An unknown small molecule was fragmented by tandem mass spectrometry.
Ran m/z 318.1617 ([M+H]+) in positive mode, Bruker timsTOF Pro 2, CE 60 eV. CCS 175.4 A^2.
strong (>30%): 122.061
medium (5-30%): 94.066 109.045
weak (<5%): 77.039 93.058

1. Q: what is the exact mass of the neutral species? 317.1540
2. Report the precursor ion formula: C17H21FN3O2+
3. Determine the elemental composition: C17H20FN3O2
4. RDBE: 9
5. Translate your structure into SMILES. Cc1ccc(C(=O)NCC(Cc2ccc(F)cc2)C(N)=O)n1C
6. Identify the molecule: 3-[(1,5-dimethyl-1H-pyrrol-2-yl)formamido]-2-[(4-fluorophenyl)methyl]propanamide
